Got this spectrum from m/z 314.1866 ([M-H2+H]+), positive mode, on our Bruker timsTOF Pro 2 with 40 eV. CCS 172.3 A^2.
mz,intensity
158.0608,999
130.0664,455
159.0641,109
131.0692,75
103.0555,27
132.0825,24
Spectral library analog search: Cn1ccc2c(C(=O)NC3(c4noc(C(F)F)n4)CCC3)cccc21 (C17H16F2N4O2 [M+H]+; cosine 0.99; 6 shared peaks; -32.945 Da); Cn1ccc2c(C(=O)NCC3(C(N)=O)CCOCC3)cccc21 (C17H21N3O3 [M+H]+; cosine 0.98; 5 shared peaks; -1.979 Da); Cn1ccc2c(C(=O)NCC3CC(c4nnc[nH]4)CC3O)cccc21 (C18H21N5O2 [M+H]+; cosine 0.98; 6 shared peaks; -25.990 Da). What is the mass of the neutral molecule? 315.1947. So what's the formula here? C18H25N3O2. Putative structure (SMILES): CN(C)C1(CNC(=O)c2cccc3c2ccn3C)CCOCC1. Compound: N-{[4-(dimethylamino)oxan-4-yl]methyl}-1-methyl-1H-indole-4-carboxamide.
